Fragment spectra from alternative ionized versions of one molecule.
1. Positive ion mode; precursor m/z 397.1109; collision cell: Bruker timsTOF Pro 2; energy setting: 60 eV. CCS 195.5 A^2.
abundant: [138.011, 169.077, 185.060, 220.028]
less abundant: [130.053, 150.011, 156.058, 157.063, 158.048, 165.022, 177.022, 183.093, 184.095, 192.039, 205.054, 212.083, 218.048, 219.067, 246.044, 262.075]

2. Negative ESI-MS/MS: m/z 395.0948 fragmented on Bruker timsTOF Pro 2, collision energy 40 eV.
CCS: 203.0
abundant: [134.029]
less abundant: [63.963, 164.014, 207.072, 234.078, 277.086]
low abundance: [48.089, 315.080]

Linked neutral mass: 396.1036 from 397.1109 as [M+H]+; 396.1021 from 395.0948 as [M-H]-
1. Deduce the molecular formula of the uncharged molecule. C17H21ClN4O3S
2. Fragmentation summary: from the [M+H]+ precursor, 262.075 C13H13ClN3O+; 220.028 C10H7ClN3O+; 212.083 C12H10N3O+; 177.022 C9H6ClN2+; 169.077 C11H9N2+
3. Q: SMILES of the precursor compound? C1CN(C(=O)Nc2cnn(-c3ccccc3Cl)c2C(C)C)CCS1(=O)=O
4. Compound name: N-[1-(2-chlorophenyl)-5-(propan-2-yl)-1H-pyrazol-4-yl]-1,1-dioxo-1lambda6-thiomorpholine-4-carboxamide
